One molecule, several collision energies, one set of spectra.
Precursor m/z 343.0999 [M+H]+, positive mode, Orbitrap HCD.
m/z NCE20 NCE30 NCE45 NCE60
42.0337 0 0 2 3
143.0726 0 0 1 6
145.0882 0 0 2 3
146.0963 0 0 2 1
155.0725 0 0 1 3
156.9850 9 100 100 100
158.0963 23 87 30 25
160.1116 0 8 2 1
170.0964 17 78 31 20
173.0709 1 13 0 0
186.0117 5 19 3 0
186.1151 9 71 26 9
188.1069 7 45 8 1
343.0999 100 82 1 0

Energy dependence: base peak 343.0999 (C19H17ClFN2O+) at low CE -> 156.9850 (C7H3ClFO+) at high CE.
{"fragments": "186.1151 C12H14N2+; 186.0117 C8H6ClFNO+; 170.0964 C12H12N+; 158.0963 C11H12N+; 156.9850 C7H3ClFO+", "formula": "C19H16ClFN2O", "smiles": "Cn1cc2c3c(cccc31)CN(C(=O)c1cc(F)ccc1Cl)CC2", "name": "(2-CHLORO-5-FLUOROPHENYL)(1-METHYL-1,3,4,6-TETRAHYDRO-5H-AZEPINO[5,4,3-CD]INDOL-5-YL)METHANONE"}
